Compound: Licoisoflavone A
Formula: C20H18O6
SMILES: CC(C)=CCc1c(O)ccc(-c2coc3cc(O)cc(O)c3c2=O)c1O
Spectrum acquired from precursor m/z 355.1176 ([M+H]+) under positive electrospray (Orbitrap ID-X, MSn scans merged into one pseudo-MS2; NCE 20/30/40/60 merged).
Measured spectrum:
mass/charge	rel_int	ion
55.0178	2.4
65.0385	2.4	C5H5+
68.9970	7.2
91.0542	14.3	C7H7+
119.0491	3.6	C8H7O+
141.0698	2.4	C11H9+
147.0439	8.6
153.0181	10.2	C7H5O4+
169.0648	2.3
173.0234	2.5
189.0545	3.8
191.0338	6.0
215.0703	3.1
217.0496	20.5
243.0652	13.1	C14H11O4+
245.0444	6.2
253.0495	2.9	C15H9O4+
271.0602	4.9	C15H11O5+
299.0549	100.0	C16H11O6+
355.1170	7.0	C20H19O6+
